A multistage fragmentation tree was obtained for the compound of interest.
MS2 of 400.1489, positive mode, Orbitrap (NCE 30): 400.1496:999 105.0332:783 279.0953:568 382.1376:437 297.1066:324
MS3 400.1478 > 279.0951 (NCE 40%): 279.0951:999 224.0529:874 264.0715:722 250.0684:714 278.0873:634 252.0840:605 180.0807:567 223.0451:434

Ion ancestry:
C24H22N3OS+ -(C7H7NO)-> C17H15N2S+
- Adduct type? [M+H]+
- Molecular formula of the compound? C24H21N3OS
- Based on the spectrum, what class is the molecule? Benzene and substituted derivatives / Benzoic acids and derivatives
- Structure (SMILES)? CCc1nc(-c2cccc(C)c2)c(-c2ccnc(NC(=O)c3ccccc3)c2)s1
